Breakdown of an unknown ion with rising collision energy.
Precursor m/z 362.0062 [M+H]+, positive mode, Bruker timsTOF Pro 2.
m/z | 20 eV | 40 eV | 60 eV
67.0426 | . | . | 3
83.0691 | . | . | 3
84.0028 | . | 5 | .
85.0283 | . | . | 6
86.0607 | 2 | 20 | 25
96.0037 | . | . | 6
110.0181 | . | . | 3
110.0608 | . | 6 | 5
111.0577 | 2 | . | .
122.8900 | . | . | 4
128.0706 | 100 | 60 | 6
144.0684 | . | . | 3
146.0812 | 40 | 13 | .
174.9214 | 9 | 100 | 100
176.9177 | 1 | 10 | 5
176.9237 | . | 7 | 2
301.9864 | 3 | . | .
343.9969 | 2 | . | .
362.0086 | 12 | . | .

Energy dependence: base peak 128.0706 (C6H10NO2+) at low CE -> 174.9214 (C5H4BrS+) at high CE.
{"fragments": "174.9214 C5H4BrS+, 146.0812 C6H12NO3+, 128.0706 C6H10NO2+, 86.0607 C4H8NO+", "formula": "C13H16BrNO4S", "smiles": "O=C(O)CC1CN(C(=O)CCc2cc(Br)cs2)CCO1"}
